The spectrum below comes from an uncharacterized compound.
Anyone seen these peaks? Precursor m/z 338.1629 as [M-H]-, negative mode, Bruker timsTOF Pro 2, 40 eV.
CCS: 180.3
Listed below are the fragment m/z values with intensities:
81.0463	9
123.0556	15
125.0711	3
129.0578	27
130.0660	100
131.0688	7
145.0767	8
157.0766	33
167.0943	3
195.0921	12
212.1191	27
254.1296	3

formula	C18H21N5O2
groups	amide; tertiary amine; benzene ring; indole; pyrrolidine
smiles	CC(=O)NC1(c2nc(C)no2)CCN(Cc2cccc3cc[nH]c23)C1
